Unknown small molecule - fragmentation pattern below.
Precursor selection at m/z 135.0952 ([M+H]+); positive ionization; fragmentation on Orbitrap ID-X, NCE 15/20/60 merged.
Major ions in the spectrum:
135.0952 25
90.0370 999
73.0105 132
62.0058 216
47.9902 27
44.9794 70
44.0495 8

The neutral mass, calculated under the [M+H]+ assumption, is 135.0952 - 1.0073 = 134.0879 Da.
Which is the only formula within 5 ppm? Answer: C5H14N2S (+1.1 ppm, RDBE 0).
Annotated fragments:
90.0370 C3H8NS+, loss of C2H7N
73.0105 C3H5S+, loss of C2H10N2
44.9794 CHS+, loss of C4H14N2
Fragment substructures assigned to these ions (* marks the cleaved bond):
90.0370 *CNCCS
Formula C5H14N2S - structure NCCCNCCS.
What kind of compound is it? Organic nitrogen compounds > Organonitrogen compounds > Amines
